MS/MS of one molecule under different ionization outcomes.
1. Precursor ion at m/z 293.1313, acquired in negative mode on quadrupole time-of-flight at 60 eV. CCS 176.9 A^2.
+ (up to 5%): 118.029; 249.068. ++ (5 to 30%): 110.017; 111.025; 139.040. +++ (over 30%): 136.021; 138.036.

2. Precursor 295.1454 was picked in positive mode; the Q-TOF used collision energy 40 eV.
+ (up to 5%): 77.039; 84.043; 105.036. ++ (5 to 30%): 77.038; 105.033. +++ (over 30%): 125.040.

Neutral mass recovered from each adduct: 294.1386 from 293.1313 as [M-H]-; 294.1381 from 295.1454 as [M+H]+.
Candidate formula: C15H19FN2O3. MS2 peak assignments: from the [M+H]+ precursor, 125.040 C7H6FO+, 105.033 C7H5O+, 84.043 C4H6NO+, 77.038 C6H5+. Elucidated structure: CC(C)Oc1ccc(CNC(=O)C2CCC(=O)N2)cc1F.
